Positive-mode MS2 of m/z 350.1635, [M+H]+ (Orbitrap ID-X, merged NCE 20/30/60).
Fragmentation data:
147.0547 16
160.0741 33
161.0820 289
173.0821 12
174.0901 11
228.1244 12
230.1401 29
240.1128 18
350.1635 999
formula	C16H23N5O2S
smiles	CCCCS(=O)(=O)N1CCN(c2ccc(-n3cccc3)nn2)CC1
